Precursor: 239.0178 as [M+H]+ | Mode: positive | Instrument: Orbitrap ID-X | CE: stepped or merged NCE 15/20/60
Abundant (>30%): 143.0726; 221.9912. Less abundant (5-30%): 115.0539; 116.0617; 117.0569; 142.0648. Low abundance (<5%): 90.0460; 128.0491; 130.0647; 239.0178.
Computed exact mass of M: 238.0106. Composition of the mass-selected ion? C10H12BrN2+. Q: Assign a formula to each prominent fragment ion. 221.9912 C10H9BrN+; 143.0726 C10H9N+; 142.0648 C10H8N+; 117.0569 C8H7N+; 115.0539 C9H7+. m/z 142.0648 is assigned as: C10H8N+. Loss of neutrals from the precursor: H3N (ammonia) to 221.9912. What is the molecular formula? C10H11BrN2. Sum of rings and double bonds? 6. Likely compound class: Organoheterocyclic compounds / Indoles and derivatives. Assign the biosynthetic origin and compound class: Alkaloids / Tryptophan alkaloids. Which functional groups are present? primary amine, benzene ring, indole, aryl bromide. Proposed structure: NCCc1c[nH]c2cc(Br)ccc12. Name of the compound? 2-(6-bromo-1H-indol-3-yl)ethanamine.
